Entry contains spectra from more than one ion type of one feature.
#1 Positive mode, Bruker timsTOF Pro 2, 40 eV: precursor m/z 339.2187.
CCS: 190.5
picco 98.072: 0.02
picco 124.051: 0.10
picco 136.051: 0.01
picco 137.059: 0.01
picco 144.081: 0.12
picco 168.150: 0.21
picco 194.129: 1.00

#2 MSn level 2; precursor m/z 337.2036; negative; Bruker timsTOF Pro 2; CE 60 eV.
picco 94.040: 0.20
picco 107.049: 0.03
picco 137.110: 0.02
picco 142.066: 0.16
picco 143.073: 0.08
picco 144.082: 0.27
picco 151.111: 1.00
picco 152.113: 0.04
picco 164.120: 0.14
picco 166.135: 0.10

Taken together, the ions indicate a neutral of 338.2114 from 339.2187 as [M+H]+, 338.2109 from 337.2036 as [M-H]-.
formula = C20H26N4O
fragments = from the [M+H]+ precursor, 194.129 C10H16N3O+; 168.150 C9H18N3+; 144.081 C10H10N+; 124.051 C5H6N3O+
name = 2-(7-methyl-1H-indol-3-yl)-N-[1-methyl-3-(3-methylbutyl)-1H-pyrazol-5-yl]acetamide
smiles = c1c(CCC(C)C)nn(C)c1NC(=O)Cc1c[nH]c2c(C)cccc12
